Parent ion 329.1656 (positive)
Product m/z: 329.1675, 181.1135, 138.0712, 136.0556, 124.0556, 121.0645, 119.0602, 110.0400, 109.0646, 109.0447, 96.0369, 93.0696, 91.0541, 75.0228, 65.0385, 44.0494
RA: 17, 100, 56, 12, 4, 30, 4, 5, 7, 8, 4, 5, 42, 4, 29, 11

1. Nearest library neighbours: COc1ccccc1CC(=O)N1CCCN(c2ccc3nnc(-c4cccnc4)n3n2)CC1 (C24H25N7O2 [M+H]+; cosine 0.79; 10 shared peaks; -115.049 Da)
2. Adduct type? [M+H]+
3. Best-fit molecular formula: C19H21FN2O2
4. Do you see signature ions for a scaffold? 109.0447 = fluorobenzyl; 91.0541 = benzyl/tropylium
5. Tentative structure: COc1ccccc1CC(=O)N1CCN(c2ccc(F)cc2)CC1
6. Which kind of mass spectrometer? Orbitrap ID-X, MSn scans merged into one pseudo-MS2
7. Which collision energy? merged NCE 15/20/30/40/60
